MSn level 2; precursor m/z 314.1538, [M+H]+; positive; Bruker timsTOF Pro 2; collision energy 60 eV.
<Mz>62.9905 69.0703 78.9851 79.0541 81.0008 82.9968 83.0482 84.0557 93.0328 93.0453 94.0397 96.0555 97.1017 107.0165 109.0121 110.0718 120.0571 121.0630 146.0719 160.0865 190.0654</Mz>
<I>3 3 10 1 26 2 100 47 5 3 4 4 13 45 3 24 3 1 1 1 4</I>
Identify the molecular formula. C14H23N3O3S
What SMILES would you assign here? c1(NC(=O)C2CCCCCC2)ccn(CCS(C)(=O)=O)n1
Name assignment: N-[1-(2-methanesulfonylethyl)-1H-pyrazol-3-yl]cycloheptanecarboxamide
